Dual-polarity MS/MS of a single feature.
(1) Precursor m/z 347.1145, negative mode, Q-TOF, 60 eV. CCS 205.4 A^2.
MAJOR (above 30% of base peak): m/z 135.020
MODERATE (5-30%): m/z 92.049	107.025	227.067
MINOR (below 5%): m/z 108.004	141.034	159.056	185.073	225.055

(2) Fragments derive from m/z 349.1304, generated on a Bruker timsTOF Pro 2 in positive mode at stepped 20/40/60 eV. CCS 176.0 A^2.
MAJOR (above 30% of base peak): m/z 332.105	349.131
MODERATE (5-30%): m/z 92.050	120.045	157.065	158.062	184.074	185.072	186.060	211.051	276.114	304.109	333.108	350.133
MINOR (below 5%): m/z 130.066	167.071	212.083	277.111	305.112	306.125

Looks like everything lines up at 348.1218 from 347.1145 as [M-H]-; 348.1231 from 349.1304 as [M+H]+ neutral.
So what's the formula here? C19H16N4O3. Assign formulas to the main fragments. from the [M-H]- precursor, 185.073 C11H9N2O-; 135.020 C6H3N2O2-; 107.025 C5H3N2O-; 92.049 C6H6N-. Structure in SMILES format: Cc1ccc(C(=O)Nc2ccc(Oc3cccc(C(N)=O)c3)nc2)cn1. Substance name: N-[6-(3-carbamoylphenoxy)pyridin-3-yl]-6-methylpyridine-3-carboxamide.
